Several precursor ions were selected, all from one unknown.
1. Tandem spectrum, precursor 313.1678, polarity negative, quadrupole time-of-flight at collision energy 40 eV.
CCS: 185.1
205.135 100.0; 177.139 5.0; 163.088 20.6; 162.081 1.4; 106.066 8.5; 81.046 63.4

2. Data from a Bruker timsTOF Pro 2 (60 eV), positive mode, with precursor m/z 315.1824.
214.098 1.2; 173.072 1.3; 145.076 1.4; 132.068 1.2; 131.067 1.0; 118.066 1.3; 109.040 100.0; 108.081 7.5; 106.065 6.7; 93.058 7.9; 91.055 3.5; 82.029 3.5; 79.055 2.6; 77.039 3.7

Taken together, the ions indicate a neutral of 314.1751 from 313.1678 as [M-H]-; 314.1751 from 315.1824 as [M+H]+.
FORMULA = C17H22N4O2
FRAGMENTS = from the [M+H]+ precursor, 109.040 C5H5N2O+, 108.081 C7H10N+, 106.065 C7H8N+, 91.055 C7H7+, 77.039 C6H5+
SMILES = Cc1ccc(NC(=O)c2cn[nH]c2C)cc1C(=O)N(C)C(C)C
